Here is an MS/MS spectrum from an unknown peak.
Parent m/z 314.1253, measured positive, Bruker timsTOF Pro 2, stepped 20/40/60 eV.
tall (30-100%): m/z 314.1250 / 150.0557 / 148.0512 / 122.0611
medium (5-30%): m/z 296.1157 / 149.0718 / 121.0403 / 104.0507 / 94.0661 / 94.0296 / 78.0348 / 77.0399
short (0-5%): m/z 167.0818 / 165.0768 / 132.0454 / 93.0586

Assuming [M+H]+, what neutral mass results? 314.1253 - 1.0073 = 313.1180 Da.
37 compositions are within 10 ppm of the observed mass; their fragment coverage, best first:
C15H15N5O3 +1.7 ppm, 100%
C12H16FN5O4 -1.9 ppm, 100%
C13H20N3O4P -3.6 ppm, 100%
C10H16ClN9O +4.4 ppm, 100%
Tied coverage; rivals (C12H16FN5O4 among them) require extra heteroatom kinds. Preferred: C15H15N5O3, +1.7 ppm, RDBE 11.
Subformula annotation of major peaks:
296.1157 C15H14N5O2+, loss of water (H2O)
150.0557 C8H8NO2+, loss of C7H8N4O
149.0718 C8H9N2O+, loss of C7H7N3O2
148.0512 C7H6N3O+, loss of C8H10N2O2
122.0611 C7H8NO+, loss of C8H8N4O2
104.0507 C7H6N+, loss of C8H10N4O3
94.0661 C6H8N+, loss of C9H8N4O3
94.0296 C5H4NO+, loss of C10H12N4O2
78.0348 C5H4N+, loss of C10H12N4O3
Which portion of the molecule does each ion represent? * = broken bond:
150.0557 *C(=O)c1ncccc1OCC
148.0512 *Cc1nc(-c2ccco2)n[nH]1
122.0611 *c1ncccc1OCC
94.0296 *Oc1cccnc1*
Solution: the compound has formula C15H15N5O3 and SMILES CCOc1cccnc1C(=O)NCc1nc(-c2ccco2)n[nH]1.
